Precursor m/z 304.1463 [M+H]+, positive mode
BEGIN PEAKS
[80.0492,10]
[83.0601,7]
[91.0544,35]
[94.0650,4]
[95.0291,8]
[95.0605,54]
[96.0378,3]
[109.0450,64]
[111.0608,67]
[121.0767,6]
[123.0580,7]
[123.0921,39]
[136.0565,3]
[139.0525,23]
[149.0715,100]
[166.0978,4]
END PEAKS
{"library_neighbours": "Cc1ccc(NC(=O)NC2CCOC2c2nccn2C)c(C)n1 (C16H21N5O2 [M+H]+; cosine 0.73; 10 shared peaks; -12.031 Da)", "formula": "C16H18FN3O2", "diagnostic_ions": "109.0450 = fluorobenzyl; 91.0544 = benzyl/tropylium", "groups": "amide, alcohol, benzene ring, pyrazole, aryl fluoride", "smiles": "C(O)c1ccc(CNC(=O)c2cc(C3CC3)nn2C)cc1F", "instrument": "Bruker timsTOF Pro 2", "collision_energy": "40 eV", "ccs": "180.9"}
